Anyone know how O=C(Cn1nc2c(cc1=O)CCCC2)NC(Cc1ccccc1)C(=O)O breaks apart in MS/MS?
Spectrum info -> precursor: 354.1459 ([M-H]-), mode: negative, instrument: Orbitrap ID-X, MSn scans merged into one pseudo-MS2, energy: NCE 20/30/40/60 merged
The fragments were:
72.0087 6
91.0550 7
93.0343 21
103.0550 23
116.0502 11
118.0658 45
121.0655 9
147.0445 19
149.0714 100
164.0708 14
175.0868 27
354.1443 8
